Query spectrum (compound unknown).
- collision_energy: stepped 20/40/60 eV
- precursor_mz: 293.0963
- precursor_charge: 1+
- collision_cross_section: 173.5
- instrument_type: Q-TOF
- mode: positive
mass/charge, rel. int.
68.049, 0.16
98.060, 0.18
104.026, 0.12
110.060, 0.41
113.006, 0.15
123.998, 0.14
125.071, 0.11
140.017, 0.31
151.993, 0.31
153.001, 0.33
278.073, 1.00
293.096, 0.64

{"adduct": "[M+H]+", "neutral_mass": "292.0882", "precursor_ion": "C14H17N2O3S+", "fragments": "278.073 C13H14N2O3S+, 153.001 C7H5O2S+, 151.993 C7H4O2S+, 140.017 C6H6NOS+, 123.998 C6H4OS+, 110.060 C6H8NO+, 98.060 C5H8NO+, 68.049 C4H6N+", "neutral_losses": "CH3 (a methyl radical) to 278.073", "formula": "C14H16N2O3S", "rdbe": "8", "groups": "amide; benzene ring", "smiles": "Cc1noc(C)c1CNC(=O)c1ccc(S(C)=O)cc1", "name": "N-[(3,5-dimethyl-1,2-oxazol-4-yl)methyl]-4-methanesulfinylbenzamide"}
